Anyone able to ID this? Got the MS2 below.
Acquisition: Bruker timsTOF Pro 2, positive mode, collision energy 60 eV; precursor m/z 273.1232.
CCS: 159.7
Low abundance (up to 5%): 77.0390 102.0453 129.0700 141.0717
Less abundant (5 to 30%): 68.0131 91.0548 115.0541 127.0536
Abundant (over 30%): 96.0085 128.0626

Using [M+H]+, the arithmetic 273.1232 - 1.0073 gives 272.1159 Da for M.
At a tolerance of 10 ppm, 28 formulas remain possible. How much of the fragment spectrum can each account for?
C15H16N2O3 -0.6 ppm, 100%
C9H17N6O2P +3.2 ppm, 100%
C11H12N8O +9.2 ppm, 100%
Explained-intensity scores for C15H16N2O3 and C11H12N8O are indistinguishable; the molecular formula is C15H16N2O3 (-0.6 ppm, RDBE 9).
Here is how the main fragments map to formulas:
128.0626 C10H8+, loss of C5H9N2O3
115.0541 C9H7+, loss of C6H10N2O3
96.0085 C4H2NO2+, loss of C11H15NO
91.0548 C7H7+, loss of C8H10N2O3; benzyl/tropylium
68.0131 C3H2NO+, loss of C12H15NO2
Observed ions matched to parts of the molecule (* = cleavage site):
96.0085 *C(=O)c1cocn1
91.0548 *C(*)c1ccccc1
68.0131 *c1cocn1
Correct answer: C1(c2ccccc2)OCCC1CNC(=O)c1cocn1 with formula C15H16N2O3
